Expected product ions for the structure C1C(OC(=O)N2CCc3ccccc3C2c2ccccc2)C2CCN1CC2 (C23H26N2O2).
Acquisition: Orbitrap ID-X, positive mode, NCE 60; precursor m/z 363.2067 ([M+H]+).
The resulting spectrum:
strong (>30%): 81.0700 [C6H9+] 82.0653 [C5H8N+] 105.0338 110.0967 [C7H12N+] 115.0546 [C9H7+] 178.0785 [C14H10+] 193.1021 [C15H13+]
medium (5-30%): 42.0339 [C2H4N+] 55.0543 [C4H7+] 56.0496 [C3H6N+] 68.0496 [C4H6N+] 79.0544 [C6H7+] 91.0544 [C7H7+] 130.0657 [C9H8N+] 158.0607 [C10H8NO+] 165.0708 [C13H9+]
weak (<5%): 69.0574 [C4H7N+] 95.0493 [C6H7O+] 128.1073 [C7H14NO+] 191.0863 [C15H11+]
